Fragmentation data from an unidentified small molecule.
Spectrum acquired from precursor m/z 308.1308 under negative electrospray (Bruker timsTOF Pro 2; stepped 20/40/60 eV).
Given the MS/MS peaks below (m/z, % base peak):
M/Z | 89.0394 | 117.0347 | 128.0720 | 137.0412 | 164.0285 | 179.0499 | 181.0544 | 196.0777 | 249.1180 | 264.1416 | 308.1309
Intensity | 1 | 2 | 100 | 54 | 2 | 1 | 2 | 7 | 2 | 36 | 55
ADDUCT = [M-H]-
FORMULA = C16H20FNO4
SMILES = C1CC(C(=O)O)CN(C(=O)CCc2ccc(OC)c(F)c2)C1
